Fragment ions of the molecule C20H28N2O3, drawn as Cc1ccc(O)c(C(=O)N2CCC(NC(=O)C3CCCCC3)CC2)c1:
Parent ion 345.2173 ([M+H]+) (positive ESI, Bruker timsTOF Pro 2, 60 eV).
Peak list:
135.045 100 C8H7O2+
107.049 58 C7H7O+
77.039 48 C6H5+
83.086 24 C6H11+
84.081 23 C5H10N+
79.054 19 C6H7+
101.107 3 C5H13N2+
